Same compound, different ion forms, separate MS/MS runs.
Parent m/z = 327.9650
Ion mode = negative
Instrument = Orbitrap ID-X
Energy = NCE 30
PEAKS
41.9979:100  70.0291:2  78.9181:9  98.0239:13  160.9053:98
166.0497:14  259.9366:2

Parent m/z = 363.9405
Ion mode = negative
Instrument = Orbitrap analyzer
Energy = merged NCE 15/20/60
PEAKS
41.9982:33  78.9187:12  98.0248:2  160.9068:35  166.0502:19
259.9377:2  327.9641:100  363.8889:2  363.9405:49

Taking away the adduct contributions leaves 328.9723 from 327.9650 as [M-H]-; 328.9711 from 363.9405 as [M+Cl]-.
Empirical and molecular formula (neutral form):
C12H12BrNO3S
What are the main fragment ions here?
from the [M-H]- precursor, 41.9979 CNO-
Structure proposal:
CC(O)(CNC(=O)c1cc(Br)cs1)c1ccco1
